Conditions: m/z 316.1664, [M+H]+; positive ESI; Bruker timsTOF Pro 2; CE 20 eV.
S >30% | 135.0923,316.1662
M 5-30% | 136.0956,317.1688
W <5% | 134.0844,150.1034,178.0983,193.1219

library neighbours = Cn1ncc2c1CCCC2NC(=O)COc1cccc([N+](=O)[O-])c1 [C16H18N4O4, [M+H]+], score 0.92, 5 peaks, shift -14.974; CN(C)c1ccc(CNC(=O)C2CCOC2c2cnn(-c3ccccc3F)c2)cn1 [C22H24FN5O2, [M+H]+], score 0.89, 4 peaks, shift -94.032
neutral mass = 315.1583
candidate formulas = C14H22FN3O4 (-1.0 ppm), C17H21N3O3 (+2.6 ppm), C12H27FNO5P (-6.2 ppm), C12H19F2N7O (-8.9 ppm); 33 CHNOPSFCl formulas within 10 ppm
formula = C17H21N3O3
fragments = 135.0923 C8H11N2+
smiles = O(C)c1ccc(OCC(=O)NC2CCCc3c2cnn3C)cc1
